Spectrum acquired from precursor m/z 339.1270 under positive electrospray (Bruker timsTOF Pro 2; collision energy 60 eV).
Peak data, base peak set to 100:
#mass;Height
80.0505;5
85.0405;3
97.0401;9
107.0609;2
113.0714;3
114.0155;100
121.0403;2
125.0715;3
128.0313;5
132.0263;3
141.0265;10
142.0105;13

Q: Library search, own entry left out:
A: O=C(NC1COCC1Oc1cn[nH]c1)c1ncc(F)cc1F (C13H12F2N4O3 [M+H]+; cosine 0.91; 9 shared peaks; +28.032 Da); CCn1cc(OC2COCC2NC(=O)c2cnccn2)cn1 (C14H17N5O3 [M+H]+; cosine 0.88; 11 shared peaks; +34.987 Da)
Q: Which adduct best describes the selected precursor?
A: [M+H]+
Q: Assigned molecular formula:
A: C15H16F2N4O3
Q: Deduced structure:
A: CCn1cc(OC2COCC2NC(=O)c2ncc(F)cc2F)cn1
